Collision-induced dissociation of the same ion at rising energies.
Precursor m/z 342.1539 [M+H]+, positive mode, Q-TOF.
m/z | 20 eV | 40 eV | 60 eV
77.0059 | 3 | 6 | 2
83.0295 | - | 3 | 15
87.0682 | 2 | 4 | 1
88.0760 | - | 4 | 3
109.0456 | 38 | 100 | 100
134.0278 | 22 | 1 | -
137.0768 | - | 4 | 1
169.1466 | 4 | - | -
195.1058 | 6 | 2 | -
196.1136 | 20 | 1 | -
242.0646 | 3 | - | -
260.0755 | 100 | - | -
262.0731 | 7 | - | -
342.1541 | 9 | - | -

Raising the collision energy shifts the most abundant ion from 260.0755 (C11H15FNO3S+) to 109.0456 (C7H6F+).
Formula: C17H24FNO3S
Smiles: CC(C(=O)N(C)C1CCCCC1)S(=O)(=O)Cc1cccc(F)c1
